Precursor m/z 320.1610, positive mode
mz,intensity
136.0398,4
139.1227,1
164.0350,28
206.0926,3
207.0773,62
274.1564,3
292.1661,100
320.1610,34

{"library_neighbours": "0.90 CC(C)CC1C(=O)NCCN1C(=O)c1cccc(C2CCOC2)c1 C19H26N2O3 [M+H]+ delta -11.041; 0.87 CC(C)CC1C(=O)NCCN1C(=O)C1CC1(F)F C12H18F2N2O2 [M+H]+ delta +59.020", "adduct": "[M+H]+", "neutral_mass": "319.1532", "candidate_formulas": "C9H21N9O2S (-0.5 ppm), C16H21N3O4 (+1.6 ppm), C9H18F5N7 (-2.1 ppm), C11H22ClN7O2 (+4.3 ppm); 30 CHNOPSFCl formulas within 10 ppm", "formula": "C16H21N3O4", "precursor_ion": "C16H22N3O4+", "fragments": "292.1661 C15H22N3O3+; 274.1564 C15H20N3O2+; 207.0773 C10H11N2O3+; 206.0926 C10H12N3O2+; 164.0350 C8H6NO3+; 136.0398 C7H6NO2+", "neutral_losses": "CO (carbon monoxide) to 292.1661", "smiles": "CC(C)CC1C(=O)NCCN1C(=O)c1ccc2c(n1)OCCO2", "instrument": "Bruker timsTOF Pro 2", "collision_energy": "20 eV", "ccs": "175.6"}
